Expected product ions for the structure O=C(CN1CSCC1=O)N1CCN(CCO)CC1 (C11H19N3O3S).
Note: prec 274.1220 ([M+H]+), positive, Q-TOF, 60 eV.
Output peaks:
strong | 88.0219 [C3H6NS+]
medium | 84.0684 [C4H8N2+]	88.0763 [C4H10NO+]	131.1181 [C6H15N2O+]	100.0759 [C5H10NO+]	116.0170 [C4H6NOS+]	70.0655 [C4H8N+]	83.0612 [C4H7N2+]
weak | 129.1025 [C6H13N2O+]	97.0768 [C5H9N2+]	90.0182
Ion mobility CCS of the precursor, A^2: 157.3
